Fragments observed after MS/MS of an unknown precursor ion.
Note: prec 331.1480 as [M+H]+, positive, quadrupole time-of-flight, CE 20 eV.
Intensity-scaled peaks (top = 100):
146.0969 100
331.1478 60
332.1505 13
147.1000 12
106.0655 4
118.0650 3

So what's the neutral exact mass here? 330.1402
What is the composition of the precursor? C18H23N2O2S+
Note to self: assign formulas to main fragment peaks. 146.0969 C10H12N+, 106.0655 C7H8N+
Can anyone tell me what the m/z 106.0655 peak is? C7H8N+
What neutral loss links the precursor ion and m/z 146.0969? C8H11NO2S
Formula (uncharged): C18H22N2O2S
Rings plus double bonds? 9
Substructure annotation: sulfone, aniline nitrogen, benzene ring, pyrrolidine
Structure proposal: CCS(=O)(=O)c1ccc(NC2CCN(c3ccccc3)C2)cc1
